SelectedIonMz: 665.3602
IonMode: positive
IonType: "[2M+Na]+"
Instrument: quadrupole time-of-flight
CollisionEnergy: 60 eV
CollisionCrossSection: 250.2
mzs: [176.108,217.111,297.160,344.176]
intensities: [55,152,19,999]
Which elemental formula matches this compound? C17H24FN3O2
Resolved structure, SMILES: CC1(NC(=O)NC2CCCN(c3ccccc3F)C2)CCOC1
